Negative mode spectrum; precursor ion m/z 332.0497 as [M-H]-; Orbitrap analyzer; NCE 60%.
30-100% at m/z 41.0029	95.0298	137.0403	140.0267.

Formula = C17H13ClFNO3
Smiles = Cc1ccc(Cl)cc1NC(=O)C(=O)C=C(O)c1ccc(F)cc1
Name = SEC inhibitor KL-2
